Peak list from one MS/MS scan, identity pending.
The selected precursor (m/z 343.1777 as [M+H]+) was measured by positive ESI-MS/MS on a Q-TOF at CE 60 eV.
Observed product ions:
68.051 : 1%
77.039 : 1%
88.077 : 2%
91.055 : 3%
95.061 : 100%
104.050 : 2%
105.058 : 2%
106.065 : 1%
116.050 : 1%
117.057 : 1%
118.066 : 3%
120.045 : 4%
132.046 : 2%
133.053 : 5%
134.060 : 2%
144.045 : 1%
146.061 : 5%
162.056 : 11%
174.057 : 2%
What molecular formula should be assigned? C18H22N4O3. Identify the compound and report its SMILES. Cn1nccc1CN1CC(C(=O)N2CCOCC2)Oc2ccccc21.
